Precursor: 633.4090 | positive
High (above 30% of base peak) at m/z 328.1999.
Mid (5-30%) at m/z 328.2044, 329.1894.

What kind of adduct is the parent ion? [2M+Na]+. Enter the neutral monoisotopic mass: 305.2103. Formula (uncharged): C17H27N3O2. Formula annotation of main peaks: 328.1999 C17H27N3NaO2+. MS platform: Bruker timsTOF Pro 2. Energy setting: 20 eV. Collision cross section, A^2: 249.9.
